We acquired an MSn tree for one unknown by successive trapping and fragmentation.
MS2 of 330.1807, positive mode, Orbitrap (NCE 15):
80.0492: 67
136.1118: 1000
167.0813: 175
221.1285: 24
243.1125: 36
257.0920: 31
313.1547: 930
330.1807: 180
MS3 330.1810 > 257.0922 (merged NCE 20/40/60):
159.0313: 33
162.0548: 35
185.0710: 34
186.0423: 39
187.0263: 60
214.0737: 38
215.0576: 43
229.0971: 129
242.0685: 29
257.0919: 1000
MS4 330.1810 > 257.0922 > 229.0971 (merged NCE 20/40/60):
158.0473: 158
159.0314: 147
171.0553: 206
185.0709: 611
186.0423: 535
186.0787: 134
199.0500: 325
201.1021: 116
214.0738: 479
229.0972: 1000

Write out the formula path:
C18H24N3O3+ -(C4H11N)-> C14H13N2O3+ -(CO)-> C13H13N2O2+
Adduct: [M+H]+. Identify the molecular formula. C18H23N3O3. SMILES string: c1cccn1C(CC(C)C)C(=O)Nc1cc(C(N)=O)ccc1OC.
